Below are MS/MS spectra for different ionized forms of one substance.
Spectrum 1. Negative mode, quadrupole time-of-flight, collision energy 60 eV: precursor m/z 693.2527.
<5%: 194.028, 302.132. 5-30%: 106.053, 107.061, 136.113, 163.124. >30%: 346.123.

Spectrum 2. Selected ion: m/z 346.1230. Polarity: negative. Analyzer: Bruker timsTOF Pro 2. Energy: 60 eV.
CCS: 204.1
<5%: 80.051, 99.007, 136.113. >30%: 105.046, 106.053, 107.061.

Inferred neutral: 347.1300 from 693.2527 as [2M-H]-, 347.1303 from 346.1230 as [M-H]-
Predicted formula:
C17H21N3O3S
Which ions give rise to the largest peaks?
from the [M-H]- precursor, 107.061 C6H7N2-; 105.046 C6H5N2-
Translate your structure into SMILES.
CC(C)(C)n1cc(C2C(C(=O)O)CC(=O)N2Cc2ccsc2)cn1
